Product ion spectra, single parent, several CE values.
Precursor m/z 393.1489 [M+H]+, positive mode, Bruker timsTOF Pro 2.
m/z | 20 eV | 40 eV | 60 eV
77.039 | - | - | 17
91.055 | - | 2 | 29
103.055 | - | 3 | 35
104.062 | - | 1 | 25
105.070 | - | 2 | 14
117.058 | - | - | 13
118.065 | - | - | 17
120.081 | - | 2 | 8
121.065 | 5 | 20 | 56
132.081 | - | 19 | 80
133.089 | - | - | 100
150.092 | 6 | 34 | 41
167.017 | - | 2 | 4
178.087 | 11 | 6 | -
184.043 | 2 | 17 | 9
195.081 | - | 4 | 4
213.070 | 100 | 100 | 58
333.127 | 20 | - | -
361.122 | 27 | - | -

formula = C19H24N2O5S
smiles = COc1cccc(C(OC)C(=O)N(C)C(C)c2cccc(S(N)(=O)=O)c2)c1
name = 2-methoxy-2-(3-methoxyphenyl)-N-methyl-N-[1-(3-sulfamoylphenyl)ethyl]acetamide
